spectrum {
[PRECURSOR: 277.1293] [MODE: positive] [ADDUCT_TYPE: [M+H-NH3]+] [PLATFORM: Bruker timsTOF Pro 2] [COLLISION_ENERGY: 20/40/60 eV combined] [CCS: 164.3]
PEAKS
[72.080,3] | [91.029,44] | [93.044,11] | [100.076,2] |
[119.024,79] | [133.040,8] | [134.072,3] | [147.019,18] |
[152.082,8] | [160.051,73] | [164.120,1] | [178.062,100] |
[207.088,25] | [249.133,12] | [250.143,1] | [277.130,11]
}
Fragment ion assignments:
178.062 C8H8N3O2+, 160.051 C8H6N3O+, 119.024 C6H3N2O+
Annotation, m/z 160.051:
C8H6N3O+
Identify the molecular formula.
C13H19N5O3
Sum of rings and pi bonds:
7
Functional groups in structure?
amide, urea, pyridine
Exam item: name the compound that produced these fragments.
6-{[(2-carbamoyl-2,2-dimethylethyl)carbamoyl]amino}-N-methylpyridine-2-carboxamide
Structure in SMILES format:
CNC(=O)c1cccc(NC(=O)NCC(C)(C)C(N)=O)n1
